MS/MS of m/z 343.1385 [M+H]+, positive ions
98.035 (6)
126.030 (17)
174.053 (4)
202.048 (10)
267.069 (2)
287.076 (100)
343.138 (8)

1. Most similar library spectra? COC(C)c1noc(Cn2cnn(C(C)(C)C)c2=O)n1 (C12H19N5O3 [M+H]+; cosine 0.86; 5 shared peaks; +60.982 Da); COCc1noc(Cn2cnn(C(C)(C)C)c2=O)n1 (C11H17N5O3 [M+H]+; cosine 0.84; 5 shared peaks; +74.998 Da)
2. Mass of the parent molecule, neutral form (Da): 342.1304
3. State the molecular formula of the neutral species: C15H17F3N4O2
4. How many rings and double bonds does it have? 8
5. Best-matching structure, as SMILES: CC(C)(C)n1ncn(CC(=O)Nc2ccc(C(F)(F)F)cc2)c1=O
6. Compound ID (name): 2-(1-tert-butyl-5-oxo-4,5-dihydro-1H-1,2,4-triazol-4-yl)-N-[4-(trifluoromethyl)phenyl]acetamide
7. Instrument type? Bruker timsTOF Pro 2
8. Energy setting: 20 eV
9. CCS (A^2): 185.0
